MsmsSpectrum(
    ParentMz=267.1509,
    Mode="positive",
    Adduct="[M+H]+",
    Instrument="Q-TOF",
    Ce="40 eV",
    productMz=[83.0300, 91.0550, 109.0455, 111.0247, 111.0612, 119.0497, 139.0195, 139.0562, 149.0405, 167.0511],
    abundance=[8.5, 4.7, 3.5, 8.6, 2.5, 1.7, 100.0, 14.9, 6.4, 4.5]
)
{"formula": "C14H19FN2O2", "smiles": "CCOc1c(F)cccc1C(=O)N1CCCNCC1", "name": "1-(2-ethoxy-3-fluorobenzoyl)-1,4-diazepane"}
